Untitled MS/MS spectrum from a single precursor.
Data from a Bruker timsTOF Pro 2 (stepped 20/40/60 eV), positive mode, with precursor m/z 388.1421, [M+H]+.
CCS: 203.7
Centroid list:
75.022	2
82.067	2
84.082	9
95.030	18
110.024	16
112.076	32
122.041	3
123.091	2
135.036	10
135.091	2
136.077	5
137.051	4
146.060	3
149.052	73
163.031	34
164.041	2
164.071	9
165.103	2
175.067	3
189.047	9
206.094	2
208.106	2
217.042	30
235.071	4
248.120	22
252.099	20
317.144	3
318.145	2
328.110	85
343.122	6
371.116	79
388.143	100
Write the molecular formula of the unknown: C18H18FN5O4. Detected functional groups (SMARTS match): amide, imide, urea, benzene ring, piperidine, aryl fluoride. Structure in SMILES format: O=C1CC(C(=O)N2CCCC(c3nc(-c4ccc(F)cc4)no3)C2)NC(=O)N1. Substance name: (6S)-6-{3-[3-(4-fluorophenyl)-1,2,4-oxadiazol-5-yl]piperidine-1-carbonyl}-1,3-diazinane-2,4-dione.
